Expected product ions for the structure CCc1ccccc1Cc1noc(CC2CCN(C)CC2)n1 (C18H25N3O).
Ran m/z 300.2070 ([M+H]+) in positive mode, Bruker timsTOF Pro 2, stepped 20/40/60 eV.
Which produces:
dominant (above 30% of base peak) at m/z 300.2079 [C18H26N3O+]; 119.0859 [C9H11+]; 96.0811 [C6H10N+].
intermediate (5-30%) at m/z 140.1074; 117.0703 [C9H9+]; 104.0619 [C8H8+]; 103.0547 [C8H7+]; 91.0545 [C7H7+]; 77.0390 [C6H5+].
minor (below 5%) at m/z 135.0544 [C7H7N2O+]; 115.0546; 94.0657 [C6H8N+].
